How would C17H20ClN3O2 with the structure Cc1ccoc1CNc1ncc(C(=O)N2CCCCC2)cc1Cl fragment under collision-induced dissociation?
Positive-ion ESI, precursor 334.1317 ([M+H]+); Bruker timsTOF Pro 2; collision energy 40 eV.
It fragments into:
	productMz 252.090, int 943, ann C12H15ClN3O+
	productMz 240.090, int 29, ann C11H15ClN3O+
	productMz 223.063, int 21, ann C11H12ClN2O+
	productMz 169.017, int 816, ann C7H6ClN2O+
	productMz 155.001, int 90, ann C6H4ClN2O+
	productMz 139.990, int 60, ann C6H3ClNO+
	productMz 111.995, int 20, ann C5H3ClN+
	productMz 95.050, int 1000, ann C6H7O+
	productMz 84.081, int 522, ann C5H10N+
	productMz 82.029, int 41, ann C4H4NO+
	productMz 67.055, int 23, ann C5H7+
